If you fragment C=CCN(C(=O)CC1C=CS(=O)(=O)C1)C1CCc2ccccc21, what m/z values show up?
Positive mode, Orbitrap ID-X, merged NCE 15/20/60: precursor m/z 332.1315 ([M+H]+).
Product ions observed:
minor [up to 5%] at m/z 67.054, 91.054, 198.058.
intermediate [5 to 30%] at m/z 58.065, 115.054.
dominant [over 30%] at m/z 117.070, 216.069.
